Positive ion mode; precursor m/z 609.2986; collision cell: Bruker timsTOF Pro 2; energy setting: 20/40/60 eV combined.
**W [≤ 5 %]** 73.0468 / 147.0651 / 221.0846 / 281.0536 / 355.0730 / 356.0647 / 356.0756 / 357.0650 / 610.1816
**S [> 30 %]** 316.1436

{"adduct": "[2M+Na]+", "formula": "C15H20FN3O2", "precursor_ion": "C30H40F2N6NaO4+", "fragments": "316.1436 C15H20FN3NaO2+", "smiles": "CN(C(=O)CN1CCNCC1=O)C(C)c1ccccc1F"}
